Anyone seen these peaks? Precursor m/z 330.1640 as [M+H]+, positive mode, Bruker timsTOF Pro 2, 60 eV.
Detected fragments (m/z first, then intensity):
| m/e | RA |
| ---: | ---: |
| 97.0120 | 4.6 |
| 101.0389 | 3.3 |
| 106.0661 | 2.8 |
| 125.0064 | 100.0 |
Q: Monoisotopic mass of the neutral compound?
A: 329.1562
Q: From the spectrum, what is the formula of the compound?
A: C18H23N3OS
Q: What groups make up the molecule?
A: amide; tertiary amine; pyridine; piperidine; thiophene
Q: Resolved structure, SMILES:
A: Cc1ccc(C(=O)NC2CCN(CCc3ccncc3)CC2)s1
Q: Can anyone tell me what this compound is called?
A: 5-methyl-N-{1-[2-(pyridin-4-yl)ethyl]piperidin-4-yl}thiophene-2-carboxamide
